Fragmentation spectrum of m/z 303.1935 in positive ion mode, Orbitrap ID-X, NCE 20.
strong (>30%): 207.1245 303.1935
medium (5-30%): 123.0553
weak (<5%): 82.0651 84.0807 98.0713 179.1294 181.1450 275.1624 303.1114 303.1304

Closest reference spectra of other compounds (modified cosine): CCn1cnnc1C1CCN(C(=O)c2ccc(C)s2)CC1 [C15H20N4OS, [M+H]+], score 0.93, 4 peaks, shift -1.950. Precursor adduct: [M+H]+. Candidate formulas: C7H24ClFN10 (+1.4 ppm), C17H25F3O (+1.6 ppm), C15H22N6O (+2.4 ppm), C14H27ClN4O (-3.7 ppm), C15H30N2S2 (+3.9 ppm); 8 CHNOPSFCl formulas within 5 ppm. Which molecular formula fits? C15H22N6O. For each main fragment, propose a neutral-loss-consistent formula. 207.1245 C10H15N4O+; 179.1294 C9H15N4+; 123.0553 C6H7N2O+. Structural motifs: amide; piperidine; pyrazole. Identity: 1-(1-ETHYL-1H-PYRAZOLE-5-CARBONYL)-4-(4-ETHYL-4H-1,2,4-TRIAZOL-3-YL)PIPERIDINE. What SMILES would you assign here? CCn1cnnc1C1CCN(C(=O)c2ccnn2CC)CC1.
